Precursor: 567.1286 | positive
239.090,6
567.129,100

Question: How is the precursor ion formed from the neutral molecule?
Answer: [M+H]+
Question: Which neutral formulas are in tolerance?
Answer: C32H22O10 (0.0 ppm), C20H29Cl2N6O7P (+0.1 ppm), C27H25F3O8S (-1.6 ppm), C26H32Cl2F3O2PS (+4.1 ppm), C24H33Cl2O9P (-4.6 ppm); 411 CHNOPSFCl formulas within 5 ppm
Question: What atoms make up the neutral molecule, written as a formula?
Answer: C32H22O10
Question: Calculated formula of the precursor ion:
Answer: C32H23O10+
Question: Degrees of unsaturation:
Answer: 22
Question: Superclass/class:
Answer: Biflavonoids and polyflavonoids
Question: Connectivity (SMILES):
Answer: c1cc(OC)ccc1-c1cc(=O)c2c(O)cc(O)c(-c3cc(-c4cc(=O)c5c(O)cc(O)cc5o4)ccc3OC)c2o1
Question: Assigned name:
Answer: Isoginkgetin
Question: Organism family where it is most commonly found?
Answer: Ginkgoaceae
Question: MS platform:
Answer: Orbitrap ID-X
Question: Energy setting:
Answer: NCE 20%
